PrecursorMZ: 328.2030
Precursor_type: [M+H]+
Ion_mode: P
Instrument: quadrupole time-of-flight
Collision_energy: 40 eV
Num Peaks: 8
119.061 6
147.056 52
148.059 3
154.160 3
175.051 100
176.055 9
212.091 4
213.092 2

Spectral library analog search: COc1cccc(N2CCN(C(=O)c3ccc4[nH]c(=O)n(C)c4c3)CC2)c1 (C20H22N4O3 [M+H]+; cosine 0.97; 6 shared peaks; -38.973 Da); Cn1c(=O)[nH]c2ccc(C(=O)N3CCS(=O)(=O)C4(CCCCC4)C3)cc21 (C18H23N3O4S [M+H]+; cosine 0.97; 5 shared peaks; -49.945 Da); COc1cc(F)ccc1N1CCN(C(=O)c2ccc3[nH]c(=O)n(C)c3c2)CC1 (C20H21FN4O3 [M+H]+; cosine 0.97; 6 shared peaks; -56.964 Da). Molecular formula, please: C19H25N3O2. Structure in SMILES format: Cn1c(=O)[nH]c2ccc(C(=O)N(CC3CCCCC3)C3CC3)cc21. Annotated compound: N-(cyclohexylmethyl)-N-cyclopropyl-3-methyl-2-oxo-2,3-dihydro-1H-1,3-benzodiazole-5-carboxamide.
